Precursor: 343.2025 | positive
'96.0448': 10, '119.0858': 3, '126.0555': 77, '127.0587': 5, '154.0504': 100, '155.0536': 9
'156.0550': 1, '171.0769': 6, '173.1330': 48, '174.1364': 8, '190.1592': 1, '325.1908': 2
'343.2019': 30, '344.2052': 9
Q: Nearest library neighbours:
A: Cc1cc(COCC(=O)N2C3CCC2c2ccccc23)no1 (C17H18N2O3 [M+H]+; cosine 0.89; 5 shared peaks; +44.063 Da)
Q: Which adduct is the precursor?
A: [M+H]+
Q: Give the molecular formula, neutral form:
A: C20H26N2O3
Q: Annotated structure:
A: c1(C)c(C)cccc1C1CCCCN1C(=O)COCc1cc(C)on1
Q: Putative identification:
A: 1-[2-(2,3-dimethylphenyl)piperidin-1-yl]-2-[(5-methyl-1,2-oxazol-3-yl)methoxy]ethan-1-one
Q: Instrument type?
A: Bruker timsTOF Pro 2
Q: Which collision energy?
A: 20 eV
Q: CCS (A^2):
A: 183.9
